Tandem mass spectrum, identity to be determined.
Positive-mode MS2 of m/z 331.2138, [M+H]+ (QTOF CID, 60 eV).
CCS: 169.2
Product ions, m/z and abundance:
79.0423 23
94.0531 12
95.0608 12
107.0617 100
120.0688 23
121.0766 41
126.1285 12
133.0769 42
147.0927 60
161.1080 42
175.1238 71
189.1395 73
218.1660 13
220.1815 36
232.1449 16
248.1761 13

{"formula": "C18H26N4O2", "smiles": "CN(CCC1CCN(c2ccncc2)CC1)C(=O)C1CCC(=O)N1"}
